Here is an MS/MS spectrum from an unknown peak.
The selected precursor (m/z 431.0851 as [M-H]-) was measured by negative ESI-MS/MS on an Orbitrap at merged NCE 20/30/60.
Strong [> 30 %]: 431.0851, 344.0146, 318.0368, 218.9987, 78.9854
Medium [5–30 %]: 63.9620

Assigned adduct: [M-H]-. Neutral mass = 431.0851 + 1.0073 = 432.0924 Da.
Mass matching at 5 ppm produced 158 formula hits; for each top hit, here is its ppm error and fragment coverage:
C18H22ClFN2O5S +0.4 ppm, 75%
C19H20N4O4S2 -0.5 ppm, 75%
C17H14F2N8O2S -1.1 ppm, 75%
C14H27Cl2N4O3PS +1.2 ppm, 100%
C21H21ClN2O4S +3.1 ppm, 100%
Tie-break: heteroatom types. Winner C21H21ClN2O4S (+3.1 ppm, RDBE 12); runner-up C14H27Cl2N4O3PS needs more element kinds.
Product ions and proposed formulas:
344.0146 C17H11ClNO3S-, loss of morpholine (C4H9NO)
318.0368 C16H13ClNO2S-, loss of C5H7NO2
78.9854 CH3O2S-, loss of C20H17ClN2O2
63.9620 O2S-, loss of C21H20ClN2O2
Proposed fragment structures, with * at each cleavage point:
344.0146 *C(=O)CS(=O)(=O)c1cn(Cc2ccc(Cl)cc2)c2ccccc12
318.0368 *CS(=O)(=O)c1cn(Cc2ccc(Cl)cc2)c2ccccc12
78.9854 *CS(*)(=O)=O
Candidate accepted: O=C(CS(=O)(=O)c1cn(Cc2ccc(Cl)cc2)c2ccccc12)N1CCOCC1, C21H21ClN2O4S.
